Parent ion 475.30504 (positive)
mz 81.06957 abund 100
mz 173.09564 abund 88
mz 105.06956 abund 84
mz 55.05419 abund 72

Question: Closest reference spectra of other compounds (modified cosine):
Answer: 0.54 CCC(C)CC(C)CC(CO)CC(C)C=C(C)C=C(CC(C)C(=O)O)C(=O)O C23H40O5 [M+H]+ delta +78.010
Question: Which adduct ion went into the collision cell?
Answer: [M+H-2H2O]+
Question: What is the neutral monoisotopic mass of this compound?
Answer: 510.3193
Question: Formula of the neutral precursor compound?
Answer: C28H46O8
Question: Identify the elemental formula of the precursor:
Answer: C28H43O6+
Question: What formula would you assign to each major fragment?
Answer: 173.09564 C12H13O+, 105.06956 C8H9+, 81.06957 C6H9+
Question: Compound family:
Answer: Steroids and steroid derivatives / Bile acids, alcohols and derivatives
Question: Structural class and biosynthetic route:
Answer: Terpenoids > Steroids
Question: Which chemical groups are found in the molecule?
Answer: ketone; alcohol; steroid-type tetracycle
Question: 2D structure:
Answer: CC(CC(O)C(C)(O)C1CCC2(O)C3=CC(=O)C4CC(O)C(O)CC4(C)C3CCC12C)C(C)(O)CO
Question: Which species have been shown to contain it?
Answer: Chenopodium quinoa
Question: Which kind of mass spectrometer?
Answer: Orbitrap ID-X
Question: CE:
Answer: NCE 60
